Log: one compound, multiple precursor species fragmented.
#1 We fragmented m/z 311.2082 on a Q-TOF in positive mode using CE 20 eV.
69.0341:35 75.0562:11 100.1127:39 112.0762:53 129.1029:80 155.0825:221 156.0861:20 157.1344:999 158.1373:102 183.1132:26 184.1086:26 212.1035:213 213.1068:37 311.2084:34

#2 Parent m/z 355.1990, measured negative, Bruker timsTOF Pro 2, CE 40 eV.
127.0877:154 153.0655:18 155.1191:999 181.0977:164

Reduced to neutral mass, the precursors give 310.2009 from 311.2082 as [M+H]+; 310.2008 from 355.1990 as [M+HCOO]-.
1. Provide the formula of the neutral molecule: C15H26N4O3
2. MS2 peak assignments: from the [M+HCOO]- precursor, 181.0977 C9H13N2O2-, 155.1191 C8H15N2O-, 127.0877 C6H11N2O-
3. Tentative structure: O=C(CNC(=O)NCCNC(=O)C1CC1)NC1CCCCC1
